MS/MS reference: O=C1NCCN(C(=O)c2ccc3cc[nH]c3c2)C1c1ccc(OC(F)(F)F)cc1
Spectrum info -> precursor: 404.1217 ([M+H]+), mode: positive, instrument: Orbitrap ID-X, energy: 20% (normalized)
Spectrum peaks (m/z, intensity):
m/z 144.0443 (I 100)(C9H6NO+)  m/z 187.0866 (I 34)(C11H11N2O+)  m/z 376.1268 (I 9)(C19H17F3N3O2+)  m/z 404.1215 (I 9)(C20H17F3N3O3+)
